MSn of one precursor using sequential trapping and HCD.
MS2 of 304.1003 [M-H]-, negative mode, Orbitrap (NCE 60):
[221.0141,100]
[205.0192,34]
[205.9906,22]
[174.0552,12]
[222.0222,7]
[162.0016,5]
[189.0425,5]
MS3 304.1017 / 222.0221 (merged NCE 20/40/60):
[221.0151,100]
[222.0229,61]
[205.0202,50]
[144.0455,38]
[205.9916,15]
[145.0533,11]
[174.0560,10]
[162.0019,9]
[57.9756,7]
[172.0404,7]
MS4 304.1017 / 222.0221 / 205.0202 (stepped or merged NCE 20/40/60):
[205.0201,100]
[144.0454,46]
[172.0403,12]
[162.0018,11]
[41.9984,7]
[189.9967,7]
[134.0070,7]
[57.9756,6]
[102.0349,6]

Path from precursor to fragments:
C16H18NO3S-, minus C6H10 gives C10H8NO3S-, minus HO gives C10H7NO2S-
{"formula": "C16H19NO3S", "smiles": "Cn1c(=O)c([S+]([O-])C2CCCCC2)c(O)c2ccccc21"}
